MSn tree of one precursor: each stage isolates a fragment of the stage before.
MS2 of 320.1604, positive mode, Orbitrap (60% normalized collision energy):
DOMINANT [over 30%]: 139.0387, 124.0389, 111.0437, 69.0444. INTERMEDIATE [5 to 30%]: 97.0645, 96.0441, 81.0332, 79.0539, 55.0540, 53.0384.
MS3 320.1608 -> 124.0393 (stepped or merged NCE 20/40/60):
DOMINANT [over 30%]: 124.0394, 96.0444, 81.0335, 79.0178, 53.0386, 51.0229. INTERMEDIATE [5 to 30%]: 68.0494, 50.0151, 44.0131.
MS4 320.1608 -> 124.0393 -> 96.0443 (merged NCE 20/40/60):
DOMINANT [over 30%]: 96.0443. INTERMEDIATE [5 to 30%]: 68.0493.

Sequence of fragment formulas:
C16H22N3O4+ -(C10H16N2O2)-> C6H6NO2+ -(CO)-> C5H6NO+
Adduct	[M+H]+
Formula	C16H21N3O4
Smiles	n1ccn(CC2CC(O)C(NC(=O)c3ccc(COC)o3)C2)c1
